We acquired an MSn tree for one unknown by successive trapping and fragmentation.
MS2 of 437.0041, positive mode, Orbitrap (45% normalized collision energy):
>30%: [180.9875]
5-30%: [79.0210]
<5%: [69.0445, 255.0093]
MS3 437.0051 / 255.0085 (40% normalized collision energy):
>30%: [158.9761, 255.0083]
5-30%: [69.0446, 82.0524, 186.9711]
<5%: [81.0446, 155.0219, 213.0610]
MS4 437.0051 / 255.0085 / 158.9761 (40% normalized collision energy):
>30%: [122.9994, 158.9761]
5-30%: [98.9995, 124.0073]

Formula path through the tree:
C20H16Cl3N2OS+, minus C9H7ClS gives C11H9Cl2N2O+, minus C4H4N2O gives C7H5Cl2+
Which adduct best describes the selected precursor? [M+H]+. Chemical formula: C20H15Cl3N2OS. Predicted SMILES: s1cc(COC(Cn2ccnc2)c2ccc(Cl)cc2Cl)c2cccc(Cl)c12. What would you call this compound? Sertaconazole.
